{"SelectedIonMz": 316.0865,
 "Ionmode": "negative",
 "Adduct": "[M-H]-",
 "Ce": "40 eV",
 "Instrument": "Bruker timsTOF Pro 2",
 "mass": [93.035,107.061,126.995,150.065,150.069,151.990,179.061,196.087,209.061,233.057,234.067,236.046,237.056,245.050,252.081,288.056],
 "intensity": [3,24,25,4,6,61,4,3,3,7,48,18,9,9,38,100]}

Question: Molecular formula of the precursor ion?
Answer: C16H15ClN3O2-
Question: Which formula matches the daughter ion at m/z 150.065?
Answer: C7H8N3O-
Question: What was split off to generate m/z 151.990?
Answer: C9H12N2O
Question: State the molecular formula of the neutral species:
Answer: C16H16ClN3O2
Question: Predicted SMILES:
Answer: CNc1cc(C(=O)NC2CCOc3c(Cl)cccc32)ccn1
